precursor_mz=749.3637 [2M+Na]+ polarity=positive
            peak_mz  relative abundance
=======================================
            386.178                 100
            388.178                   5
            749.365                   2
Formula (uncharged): C20H29NO3S. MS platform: Bruker timsTOF Pro 2. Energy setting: 20/40/60 eV combined. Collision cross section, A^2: 274.4.
